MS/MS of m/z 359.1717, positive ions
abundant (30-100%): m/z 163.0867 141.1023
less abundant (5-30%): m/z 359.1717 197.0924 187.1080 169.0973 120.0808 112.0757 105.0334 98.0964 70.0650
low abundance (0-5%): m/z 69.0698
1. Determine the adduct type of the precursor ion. [M+H]+
2. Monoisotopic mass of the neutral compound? 358.1641
3. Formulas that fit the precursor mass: C10H24ClFN8O3 (+0.1 ppm), C18H22N4O4 (+0.9 ppm), C17H27ClN2O4 (-4.2 ppm), C13H22F4N4O3 (+4.5 ppm), C17H26O8 (+4.6 ppm); 33 CHNOPSFCl formulas within 5 ppm
4. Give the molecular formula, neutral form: C18H22N4O4
5. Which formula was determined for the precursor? C18H23N4O4+
6. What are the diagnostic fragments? 105.0334 = benzoyl
7. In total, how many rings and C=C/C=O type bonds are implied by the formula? 10
8. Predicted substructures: amide; lactam; imide; urea; benzene ring
9. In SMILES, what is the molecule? CCC1(CC)NC(=O)N(CC(=O)Nc2ccc3c(c2)C(=O)NCC3)C1=O
10. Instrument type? Orbitrap ID-X
11. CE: merged NCE 20/30/60
